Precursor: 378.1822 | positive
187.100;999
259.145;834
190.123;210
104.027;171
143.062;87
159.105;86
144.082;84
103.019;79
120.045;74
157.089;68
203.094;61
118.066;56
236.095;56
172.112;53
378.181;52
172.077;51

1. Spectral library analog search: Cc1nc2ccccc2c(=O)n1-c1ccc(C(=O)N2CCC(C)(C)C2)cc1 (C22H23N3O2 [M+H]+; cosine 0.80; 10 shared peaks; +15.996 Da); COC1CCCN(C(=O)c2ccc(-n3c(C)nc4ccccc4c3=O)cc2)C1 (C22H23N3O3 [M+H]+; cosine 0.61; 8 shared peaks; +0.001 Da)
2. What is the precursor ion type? [M+H]+
3. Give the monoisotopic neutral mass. 377.1739
4. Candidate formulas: C22H23N3O3 (+2.6 ppm), C12H21F6N7 (-3.6 ppm), C12H21F2N9O3 (+3.7 ppm), C17H29F2N3S2 (-5.8 ppm), C12H29FN3O7P (+5.9 ppm); 70 CHNOPSFCl formulas within 10 ppm
5. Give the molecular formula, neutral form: C22H23N3O3
6. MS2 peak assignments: 190.123 C12H16NO+, 187.100 C12H13NO+, 143.062 C9H7N2+
7. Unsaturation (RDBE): 13
8. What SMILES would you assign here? Cc1nc2ccccc2c(=O)n1-c1ccc(C(=O)N2CC(C)C(CO)C2)cc1
9. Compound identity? 3-{4-[(3S,4S)-3-(hydroxymethyl)-4-methylpyrrolidine-1-carbonyl]phenyl}-2-methyl-3,4-dihydroquinazolin-4-one
10. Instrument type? Bruker timsTOF Pro 2
11. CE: 60 eV
12. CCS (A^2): 203.1
